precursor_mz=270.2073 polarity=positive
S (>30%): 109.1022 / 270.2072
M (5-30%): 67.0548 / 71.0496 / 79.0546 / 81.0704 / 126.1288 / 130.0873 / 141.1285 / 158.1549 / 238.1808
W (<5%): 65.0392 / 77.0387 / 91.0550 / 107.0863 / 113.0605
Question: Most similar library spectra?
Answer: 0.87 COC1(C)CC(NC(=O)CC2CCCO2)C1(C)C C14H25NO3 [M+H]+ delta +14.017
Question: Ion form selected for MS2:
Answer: [M+H]+
Question: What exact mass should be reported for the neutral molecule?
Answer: 269.1991
Question: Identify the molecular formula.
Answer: C15H27NO3
Question: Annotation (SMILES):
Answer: COC1C(C)(C)C(NC(=O)CC2CCCO2)C1(C)C
Question: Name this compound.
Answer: N-(3-methoxy-2,2,4,4-tetramethylcyclobutyl)-2-(oxolan-2-yl)acetamide
Question: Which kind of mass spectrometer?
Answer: Bruker timsTOF Pro 2
Question: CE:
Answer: stepped 20/40/60 eV
Question: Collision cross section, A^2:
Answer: 168.4
